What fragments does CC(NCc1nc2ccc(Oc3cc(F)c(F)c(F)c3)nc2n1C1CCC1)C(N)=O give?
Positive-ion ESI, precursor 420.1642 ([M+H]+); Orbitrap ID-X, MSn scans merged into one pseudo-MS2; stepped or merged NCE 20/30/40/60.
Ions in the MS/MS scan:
intense (above 30% of base peak): 190.0338; 250.0588 [C12H7F3N3+]; 278.0540 [C13H7F3N3O+]; 332.1007 [C17H13F3N3O+]. moderate (5-30%): 55.0542 [C4H7+]; 78.0338; 80.0131; 184.0872 [C11H10N3+]; 185.0950; 202.0977 [C11H12N3O+]; 230.0527; 420.1646 [C20H21F3N5O2+].
